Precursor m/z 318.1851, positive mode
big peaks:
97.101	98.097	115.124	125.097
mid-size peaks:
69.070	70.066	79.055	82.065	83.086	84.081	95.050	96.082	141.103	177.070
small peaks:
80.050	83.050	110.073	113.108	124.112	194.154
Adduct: [M+H]+
Candidate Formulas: C14H24F5NO (+0.1 ppm), C14H27N3O3S (+1.6 ppm), C11H26ClF2N5O (-5.0 ppm), C14H27F4NS (-7.0 ppm), C16H25F2NO3 (-7.7 ppm); 20 CHNOPSFCl formulas within 10 ppm
Formula: C14H27N3O3S
Smiles: CC1(C)C(C(=O)N2CCCC(CNS(N)(=O)=O)C2)C1(C)C
Instrument: Bruker timsTOF Pro 2
Collision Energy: 60 eV
Ccs: 172.0
